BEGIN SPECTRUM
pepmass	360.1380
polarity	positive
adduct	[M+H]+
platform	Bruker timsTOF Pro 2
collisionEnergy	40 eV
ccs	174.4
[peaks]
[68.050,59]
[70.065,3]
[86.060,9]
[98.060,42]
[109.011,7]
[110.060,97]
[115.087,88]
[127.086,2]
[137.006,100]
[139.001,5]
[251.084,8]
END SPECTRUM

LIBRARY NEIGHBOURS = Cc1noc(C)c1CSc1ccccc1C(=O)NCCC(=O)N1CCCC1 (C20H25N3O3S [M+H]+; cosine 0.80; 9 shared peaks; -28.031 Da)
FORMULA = C18H21N3O3S
PRECURSOR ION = C18H22N3O3S+
FRAGMENTS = 137.006 C7H5OS+, 115.087 C5H11N2O+, 110.060 C6H8NO+, 98.060 C5H8NO+, 68.050 C4H6N+
DIAGNOSTIC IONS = 70.065 = pyrrolinium (proline/pyrrolidine immonium)
RDBE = 10
GROUPS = amide; thioether; benzene ring; pyrrolidine
SMILES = C1CN(C(=O)c2ccccc2SCc2c(C)noc2C)CC1C(N)=O
NAME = 1-(2-{[(3,5-dimethyl-1,2-oxazol-4-yl)methyl]sulfanyl}benzoyl)pyrrolidine-3-carboxamide
